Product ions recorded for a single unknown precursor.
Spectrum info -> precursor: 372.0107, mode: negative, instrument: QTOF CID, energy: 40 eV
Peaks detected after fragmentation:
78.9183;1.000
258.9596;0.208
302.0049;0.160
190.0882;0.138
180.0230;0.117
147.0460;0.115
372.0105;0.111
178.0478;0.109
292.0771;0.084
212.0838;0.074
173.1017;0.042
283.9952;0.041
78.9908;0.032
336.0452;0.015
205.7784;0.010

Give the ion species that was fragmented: [M-H]-
State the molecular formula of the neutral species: C14H16BrNO6
What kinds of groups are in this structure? carboxylic acid; amide; methoxy; benzene ring; morpholine; aryl bromide
Candidate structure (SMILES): COc1cc(C(=O)N2CCOC(C(=O)O)C2)cc(OC)c1Br
